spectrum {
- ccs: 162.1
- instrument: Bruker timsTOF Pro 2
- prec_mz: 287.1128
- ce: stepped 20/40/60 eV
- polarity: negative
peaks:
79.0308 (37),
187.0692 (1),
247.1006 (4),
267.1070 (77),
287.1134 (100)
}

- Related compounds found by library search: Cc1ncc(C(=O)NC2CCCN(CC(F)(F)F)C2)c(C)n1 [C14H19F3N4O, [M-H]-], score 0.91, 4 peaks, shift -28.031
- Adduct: [M-H]-
- Formulas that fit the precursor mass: C12H15F3N4O (+1.0 ppm), C14H19ClF2N2 (-1.4 ppm), C8H22FN4O2PS (+5.4 ppm), C13H24Cl2F2 (-7.8 ppm); 29 CHNOPSFCl formulas within 10 ppm
- What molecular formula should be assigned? C12H15F3N4O
- What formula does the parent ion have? C12H14F3N4O-
- Translate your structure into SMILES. C1CCN(CC(F)(F)F)CC1NC(=O)c1cncnc1
